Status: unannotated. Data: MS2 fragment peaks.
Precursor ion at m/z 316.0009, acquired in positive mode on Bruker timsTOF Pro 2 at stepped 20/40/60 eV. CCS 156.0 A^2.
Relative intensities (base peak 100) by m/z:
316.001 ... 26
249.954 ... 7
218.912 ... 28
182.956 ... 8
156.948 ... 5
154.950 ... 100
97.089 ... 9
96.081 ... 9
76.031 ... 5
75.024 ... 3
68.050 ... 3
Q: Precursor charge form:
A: [M+H-H2O]+
Q: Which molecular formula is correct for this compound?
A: C12H16BrNO3S
Q: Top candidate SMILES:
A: CN(CC1(CO)CC1)S(=O)(=O)c1cccc(Br)c1
Q: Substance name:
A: 3-bromo-N-{[1-(hydroxymethyl)cyclopropyl]methyl}-N-methylbenzene-1-sulfonamide
